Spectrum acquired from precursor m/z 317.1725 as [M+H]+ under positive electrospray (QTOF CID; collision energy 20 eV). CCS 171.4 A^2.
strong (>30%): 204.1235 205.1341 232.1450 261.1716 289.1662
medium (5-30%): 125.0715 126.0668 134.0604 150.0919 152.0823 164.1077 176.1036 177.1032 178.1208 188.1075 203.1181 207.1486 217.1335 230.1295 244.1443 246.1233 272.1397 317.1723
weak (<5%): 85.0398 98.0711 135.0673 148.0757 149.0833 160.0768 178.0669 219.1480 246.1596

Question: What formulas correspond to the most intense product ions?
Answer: 205.1341 C12H17N2O+, 203.1181 C12H15N2O+, 150.0919 C9H12NO+
Question: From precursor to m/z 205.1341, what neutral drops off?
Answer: C3H4N4O
Question: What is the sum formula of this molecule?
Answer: C15H20N6O2
Question: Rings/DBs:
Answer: 9
Question: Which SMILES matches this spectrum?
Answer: CCOc1ccccc1N1CCN(C(=O)Cn2cnnn2)CC1
